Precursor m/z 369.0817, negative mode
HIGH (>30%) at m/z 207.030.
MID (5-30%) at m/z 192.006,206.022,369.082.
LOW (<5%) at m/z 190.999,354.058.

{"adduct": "[M-H]-", "candidate_formulas": "C13H15F5N4OS (+0.8 ppm), C16H18O10 (-2.8 ppm), C12H14F4N4O5 (-2.9 ppm), C12H14N6O8 (+4.5 ppm); 76 CHNOPSFCl formulas within 5 ppm", "formula": "C16H18O10", "precursor_ion": "C16H17O10-", "np_class": "Shikimates and Phenylpropanoids; Coumarins; Simple coumarins", "smiles": "COc1cc2ccc(=O)oc2c(OC2OC(CO)C(O)C(O)C2O)c1O", "name": "Fraxin", "reported_from": "Fraxinus ornus, Fraxinus longicuspis, among others", "instrument": "Orbitrap ID-X", "collision_energy": "NCE 30"}
